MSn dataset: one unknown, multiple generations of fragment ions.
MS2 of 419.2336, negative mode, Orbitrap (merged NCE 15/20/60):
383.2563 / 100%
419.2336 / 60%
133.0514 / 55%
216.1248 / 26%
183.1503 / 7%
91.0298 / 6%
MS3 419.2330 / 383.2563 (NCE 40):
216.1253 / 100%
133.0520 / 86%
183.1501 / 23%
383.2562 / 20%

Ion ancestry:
C21H32ClN6O-, minus ClH gives C21H31N6O-
Q: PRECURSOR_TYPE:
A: [M+Cl]-
Q: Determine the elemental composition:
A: C21H32N6O
Q: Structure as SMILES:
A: C1CC1C(CNC(=O)C1CCCN(CC(C)C)C1)Nc1ncnn2cccc12
